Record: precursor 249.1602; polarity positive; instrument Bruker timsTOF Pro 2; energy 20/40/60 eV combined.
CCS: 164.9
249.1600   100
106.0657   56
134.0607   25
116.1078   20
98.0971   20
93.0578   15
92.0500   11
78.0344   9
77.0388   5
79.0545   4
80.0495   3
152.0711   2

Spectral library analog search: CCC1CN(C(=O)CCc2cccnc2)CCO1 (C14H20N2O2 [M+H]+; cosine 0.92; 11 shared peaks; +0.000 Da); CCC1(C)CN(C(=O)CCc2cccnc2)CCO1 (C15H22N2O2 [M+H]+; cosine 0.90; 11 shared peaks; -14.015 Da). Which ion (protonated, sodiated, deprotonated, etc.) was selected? [M+H]+. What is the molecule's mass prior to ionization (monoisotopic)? 248.1525. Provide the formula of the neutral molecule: C14H20N2O2. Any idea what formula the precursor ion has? C14H21N2O2+. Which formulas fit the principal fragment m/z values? 134.0607 C8H8NO+; 116.1078 C6H14NO+; 106.0657 C7H8N+. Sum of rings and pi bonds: 6. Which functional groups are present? amide; pyridine; morpholine. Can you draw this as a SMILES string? c1ccc(CCC(=O)N2CC(C)OC(C)C2)cn1.
